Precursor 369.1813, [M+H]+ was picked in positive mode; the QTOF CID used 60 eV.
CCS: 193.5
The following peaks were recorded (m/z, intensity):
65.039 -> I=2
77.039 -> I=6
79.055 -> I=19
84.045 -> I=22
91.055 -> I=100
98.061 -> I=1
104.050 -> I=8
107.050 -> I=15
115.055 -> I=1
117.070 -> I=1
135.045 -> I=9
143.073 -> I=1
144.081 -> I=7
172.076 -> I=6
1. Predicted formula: C21H24N2O4
2. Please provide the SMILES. O=C(CC1CN(Cc2ccccc2)CCO1)NC(C(=O)O)c1ccccc1
3. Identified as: (2S)-2-[2-(4-benzylmorpholin-2-yl)acetamido]-2-phenylacetic acid
